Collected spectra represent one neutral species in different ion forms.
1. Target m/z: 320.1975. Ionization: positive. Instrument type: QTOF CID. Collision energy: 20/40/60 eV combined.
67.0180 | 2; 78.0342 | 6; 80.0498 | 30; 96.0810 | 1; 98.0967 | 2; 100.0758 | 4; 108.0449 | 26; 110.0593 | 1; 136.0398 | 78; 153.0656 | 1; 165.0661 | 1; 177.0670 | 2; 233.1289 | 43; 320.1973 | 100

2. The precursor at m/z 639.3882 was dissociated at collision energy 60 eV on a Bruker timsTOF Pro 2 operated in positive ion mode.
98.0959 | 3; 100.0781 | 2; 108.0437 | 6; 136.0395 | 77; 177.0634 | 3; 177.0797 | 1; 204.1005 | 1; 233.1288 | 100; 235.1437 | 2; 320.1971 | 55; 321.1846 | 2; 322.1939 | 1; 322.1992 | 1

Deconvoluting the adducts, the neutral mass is 319.1902 from 320.1975 as [M+H]+; 319.1905 from 639.3882 as [2M+H]+.
- From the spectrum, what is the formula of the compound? C17H25N3O3
- Assign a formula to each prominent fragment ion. from the [2M+H]+ precursor, 320.1971 C17H26N3O3+, 233.1288 C13H17N2O2+, 136.0395 C7H6NO2+, 108.0437 C6H6NO+, 98.0959 C6H12N+
- Annotated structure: Cn1ccc(C(=O)N2CCC(CN3CCOCC3)CC2)cc1=O
- Best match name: 1-methyl-4-{4-[(morpholin-4-yl)methyl]piperidine-1-carbonyl}-1,2-dihydropyridin-2-one
